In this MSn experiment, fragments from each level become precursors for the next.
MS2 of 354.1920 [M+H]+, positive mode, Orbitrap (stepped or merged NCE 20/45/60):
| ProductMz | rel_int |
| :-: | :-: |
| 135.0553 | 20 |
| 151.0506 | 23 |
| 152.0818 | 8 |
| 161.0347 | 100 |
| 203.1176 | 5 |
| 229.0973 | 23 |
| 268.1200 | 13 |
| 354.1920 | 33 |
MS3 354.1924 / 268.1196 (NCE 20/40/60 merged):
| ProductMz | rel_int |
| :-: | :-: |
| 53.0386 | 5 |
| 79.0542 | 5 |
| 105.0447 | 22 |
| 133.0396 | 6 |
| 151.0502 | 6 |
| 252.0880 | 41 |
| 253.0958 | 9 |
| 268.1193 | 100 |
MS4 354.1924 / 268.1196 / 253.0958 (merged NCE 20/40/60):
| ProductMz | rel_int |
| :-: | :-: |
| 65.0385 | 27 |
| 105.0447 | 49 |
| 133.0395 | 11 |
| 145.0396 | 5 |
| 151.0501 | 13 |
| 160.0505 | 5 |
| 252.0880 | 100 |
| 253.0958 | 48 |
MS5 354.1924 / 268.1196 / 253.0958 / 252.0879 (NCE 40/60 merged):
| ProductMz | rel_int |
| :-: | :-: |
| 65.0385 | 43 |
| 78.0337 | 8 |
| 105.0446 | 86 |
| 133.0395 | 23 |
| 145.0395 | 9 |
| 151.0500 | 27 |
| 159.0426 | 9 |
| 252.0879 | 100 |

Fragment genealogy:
C19H24N5O2+, minus C5H10O gives C14H14N5O+, minus CH3 gives C13H11N5O+, minus H gives C13H10N5O+
{"formula": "C19H23N5O2", "smiles": "CC(C)c1cc(NC(=O)c2ccc3c(c2)[nH]c(=O)n3C2CCCC2)n[nH]1"}
